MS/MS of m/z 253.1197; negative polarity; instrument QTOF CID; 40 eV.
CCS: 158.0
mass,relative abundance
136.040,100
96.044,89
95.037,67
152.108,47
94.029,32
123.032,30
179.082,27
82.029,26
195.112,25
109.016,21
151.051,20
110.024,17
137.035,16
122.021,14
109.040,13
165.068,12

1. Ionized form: [M-H]-
2. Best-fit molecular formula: C12H18N2O4
3. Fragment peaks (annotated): 195.112 C10H15N2O2-; 179.082 C9H11N2O2-; 136.040 C7H6NO2-; 123.032 C6H5NO2-; 109.016 C5H3NO2-; 96.044 C5H6NO-; 94.029 C5H4NO-; 82.029 C4H4NO-
4. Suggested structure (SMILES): C(C)(CC)N(CC(=O)O)C(=O)c1c(C)noc1C
